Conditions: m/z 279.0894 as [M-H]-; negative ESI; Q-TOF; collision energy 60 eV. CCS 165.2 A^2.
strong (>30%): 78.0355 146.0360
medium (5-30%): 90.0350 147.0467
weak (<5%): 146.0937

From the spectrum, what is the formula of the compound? C15H12N4O2
Which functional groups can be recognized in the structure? amide; benzene ring; pyridine
Candidate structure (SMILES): Cc1ccc(-c2nonc2NC(=O)c2cccnc2)cc1
